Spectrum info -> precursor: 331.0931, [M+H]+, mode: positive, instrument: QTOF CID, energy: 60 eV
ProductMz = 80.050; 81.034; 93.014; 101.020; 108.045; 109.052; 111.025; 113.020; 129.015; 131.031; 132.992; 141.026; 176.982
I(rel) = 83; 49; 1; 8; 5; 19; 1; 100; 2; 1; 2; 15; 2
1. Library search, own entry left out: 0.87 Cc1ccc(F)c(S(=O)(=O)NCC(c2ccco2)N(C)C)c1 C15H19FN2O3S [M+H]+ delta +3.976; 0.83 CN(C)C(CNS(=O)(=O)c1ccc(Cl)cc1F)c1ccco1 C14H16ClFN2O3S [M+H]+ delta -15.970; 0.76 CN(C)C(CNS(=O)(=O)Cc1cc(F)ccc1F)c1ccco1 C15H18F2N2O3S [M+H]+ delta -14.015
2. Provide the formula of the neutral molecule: C14H16F2N2O3S
3. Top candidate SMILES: CN(C)C(CNS(=O)(=O)c1cc(F)ccc1F)c1ccco1
